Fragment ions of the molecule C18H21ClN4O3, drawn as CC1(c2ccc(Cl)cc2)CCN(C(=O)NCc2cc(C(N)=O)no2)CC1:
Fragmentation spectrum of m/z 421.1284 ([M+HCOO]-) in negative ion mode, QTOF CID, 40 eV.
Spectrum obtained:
s > 30 % at m/z 123.020 [C5H3N2O2-] / 305.106.
m 5–30 % at m/z 250.100 [C14H17ClNO-] / 96.008 [C4H2NO2-] / 375.124 [C18H20ClN4O3-] / 111.019 [C4H3N2O2-] / 332.120 [C17H19ClN3O2-] / 166.026 [C6H4N3O3-].
